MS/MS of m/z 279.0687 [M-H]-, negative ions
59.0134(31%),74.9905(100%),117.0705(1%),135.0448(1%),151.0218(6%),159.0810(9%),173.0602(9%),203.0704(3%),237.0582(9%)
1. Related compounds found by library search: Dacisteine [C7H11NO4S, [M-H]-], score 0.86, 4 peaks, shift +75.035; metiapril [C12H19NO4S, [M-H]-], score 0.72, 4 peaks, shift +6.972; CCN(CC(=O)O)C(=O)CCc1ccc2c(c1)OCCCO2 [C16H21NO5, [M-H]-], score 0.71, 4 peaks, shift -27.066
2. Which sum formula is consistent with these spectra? C14H16O4S
3. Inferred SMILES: CC(=O)SCC(CC(=O)c1ccc(C)cc1)C(=O)O
4. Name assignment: Esonarimod
5. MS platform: Orbitrap ID-X
6. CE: merged NCE 20/60
